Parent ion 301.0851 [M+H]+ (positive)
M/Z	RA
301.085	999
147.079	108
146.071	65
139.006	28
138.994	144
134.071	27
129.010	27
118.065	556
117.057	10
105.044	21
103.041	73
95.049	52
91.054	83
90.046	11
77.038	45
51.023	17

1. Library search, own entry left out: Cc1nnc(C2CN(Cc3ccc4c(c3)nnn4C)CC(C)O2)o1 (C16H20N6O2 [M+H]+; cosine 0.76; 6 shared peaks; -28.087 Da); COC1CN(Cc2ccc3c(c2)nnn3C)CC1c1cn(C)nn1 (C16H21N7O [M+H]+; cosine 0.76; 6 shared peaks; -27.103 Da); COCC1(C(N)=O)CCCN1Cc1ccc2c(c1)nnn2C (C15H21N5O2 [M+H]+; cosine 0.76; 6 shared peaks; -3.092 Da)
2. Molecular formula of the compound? C15H13ClN4O
3. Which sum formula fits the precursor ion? C15H14ClN4O+
4. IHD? 11
5. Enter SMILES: Cn1nnc2cc(CNC(=O)c3cccc(Cl)c3)ccc21
6. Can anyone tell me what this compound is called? 3-CHLORO-N-[(1-METHYL-1H-1,2,3-BENZOTRIAZOL-5-YL)METHYL]BENZAMIDE
7. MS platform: Orbitrap ID-X
8. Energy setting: merged NCE 20/45/60
